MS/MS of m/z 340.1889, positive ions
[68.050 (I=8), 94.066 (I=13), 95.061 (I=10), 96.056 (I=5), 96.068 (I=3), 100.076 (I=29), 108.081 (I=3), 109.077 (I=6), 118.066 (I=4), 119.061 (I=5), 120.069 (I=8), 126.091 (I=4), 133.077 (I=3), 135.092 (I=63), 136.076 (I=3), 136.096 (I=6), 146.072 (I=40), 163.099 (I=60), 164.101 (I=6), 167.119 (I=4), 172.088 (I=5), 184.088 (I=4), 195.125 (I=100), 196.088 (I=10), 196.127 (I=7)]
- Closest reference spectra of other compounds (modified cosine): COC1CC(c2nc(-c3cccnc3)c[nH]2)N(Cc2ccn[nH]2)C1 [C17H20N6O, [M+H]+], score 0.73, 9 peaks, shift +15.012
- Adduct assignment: [M+H]+
- Enter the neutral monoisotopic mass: 339.1808
- Possible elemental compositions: C17H21N7O (+2.6 ppm), C11H23F2N7O3 (-4.2 ppm), C18H26FNO4 (-8.7 ppm); 33 CHNOPSFCl formulas within 10 ppm
- Which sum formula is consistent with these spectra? C17H21N7O
- Proposed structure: COC1CC(c2nc(-c3cccnc3)c[nH]2)N(Cc2cn(C)nn2)C1
- Identity: 3-{2-[(2S,4R)-4-methoxy-1-[(1-methyl-1H-1,2,3-triazol-4-yl)methyl]pyrrolidin-2-yl]-1H-imidazol-4-yl}pyridine
- Instrument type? Bruker timsTOF Pro 2
- Which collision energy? 40 eV
- CCS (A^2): 182.0
